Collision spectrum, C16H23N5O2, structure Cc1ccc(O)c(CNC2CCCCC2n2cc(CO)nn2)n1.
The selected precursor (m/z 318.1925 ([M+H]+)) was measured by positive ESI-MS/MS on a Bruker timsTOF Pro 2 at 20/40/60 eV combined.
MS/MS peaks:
| m/z | rel. int. |
| :--- | :--- |
| 79.056 | 4 |
| 81.071 | 14 |
| 93.057 | 2 |
| 94.066 | 24 |
| 98.097 | 53 |
| 122.061 | 95 |
| 139.087 | 3 |
| 151.124 | 5 |
| 169.134 | 2 |
| 197.140 | 66 |
| 219.150 | 100 |
| 272.176 | 4 |
| 318.193 | 33 |
